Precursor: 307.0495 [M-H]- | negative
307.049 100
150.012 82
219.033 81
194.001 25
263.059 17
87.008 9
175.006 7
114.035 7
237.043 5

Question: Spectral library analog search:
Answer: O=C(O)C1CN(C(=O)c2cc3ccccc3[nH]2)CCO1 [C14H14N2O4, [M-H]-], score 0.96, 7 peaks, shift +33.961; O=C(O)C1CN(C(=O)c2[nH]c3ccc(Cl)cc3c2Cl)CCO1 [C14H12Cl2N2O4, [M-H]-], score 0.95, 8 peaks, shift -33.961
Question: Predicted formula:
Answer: C14H13ClN2O4
Question: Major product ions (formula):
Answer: 263.059 C13H12ClN2O2-, 219.033 C11H8ClN2O-, 150.012 C8H5ClN-
Question: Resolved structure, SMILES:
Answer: O=C(O)C1CN(C(=O)c2cc3cc(Cl)ccc3[nH]2)CCO1
Question: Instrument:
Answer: Bruker timsTOF Pro 2
Question: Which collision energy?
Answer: 20/40/60 eV combined
Question: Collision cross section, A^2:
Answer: 167.2
